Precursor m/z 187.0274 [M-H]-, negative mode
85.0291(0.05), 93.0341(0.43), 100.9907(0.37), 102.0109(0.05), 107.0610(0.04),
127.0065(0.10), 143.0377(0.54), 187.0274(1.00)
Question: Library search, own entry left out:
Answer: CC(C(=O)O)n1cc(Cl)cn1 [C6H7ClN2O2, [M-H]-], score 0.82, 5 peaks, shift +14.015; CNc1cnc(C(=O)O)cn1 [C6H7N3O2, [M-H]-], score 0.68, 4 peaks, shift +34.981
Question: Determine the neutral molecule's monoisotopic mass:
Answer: 188.0353
Question: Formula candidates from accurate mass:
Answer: C5H5FN4O3 (+0.6 ppm), C6H9N2O3P (-2.1 ppm), C7H9ClN2O2 (-3.1 ppm)
Question: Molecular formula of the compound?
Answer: C7H9ClN2O2
Question: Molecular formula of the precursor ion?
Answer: C7H8ClN2O2-
Question: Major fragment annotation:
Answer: 143.0377 C6H8ClN2-, 127.0065 C5H4ClN2-, 107.0610 C6H7N2-, 100.9907 C3H2ClN2-, 85.0291 C4H5O2-
Question: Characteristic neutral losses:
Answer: CO2 (carbon dioxide) to 143.0377
Question: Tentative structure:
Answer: CC(C)(C(=O)O)n1cc(Cl)cn1
Question: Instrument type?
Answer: Orbitrap ID-X
Question: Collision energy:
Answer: NCE 20/30/60 merged
